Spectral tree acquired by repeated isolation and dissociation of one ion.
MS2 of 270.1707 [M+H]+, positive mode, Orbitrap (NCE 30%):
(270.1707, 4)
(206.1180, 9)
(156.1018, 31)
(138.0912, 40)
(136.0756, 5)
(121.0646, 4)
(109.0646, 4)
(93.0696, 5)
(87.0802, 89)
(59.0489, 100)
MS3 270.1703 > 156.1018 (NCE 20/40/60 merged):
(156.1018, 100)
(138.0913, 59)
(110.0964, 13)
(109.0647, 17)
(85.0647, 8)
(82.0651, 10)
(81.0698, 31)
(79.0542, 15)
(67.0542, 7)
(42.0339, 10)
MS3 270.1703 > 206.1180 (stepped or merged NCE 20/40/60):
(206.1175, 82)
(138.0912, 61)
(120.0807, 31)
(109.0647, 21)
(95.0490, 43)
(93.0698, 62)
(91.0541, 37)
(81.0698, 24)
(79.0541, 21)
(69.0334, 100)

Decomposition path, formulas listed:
C14H24NO4+ -(C6H10O2)-> C8H14NO2+
C14H24NO4+ -(C2H8O2)-> C12H16NO2+
FORMULA: C14H23NO4
SMILES: CCOC(CC)C(=O)N1CCC2(CC1)CC2C(=O)O
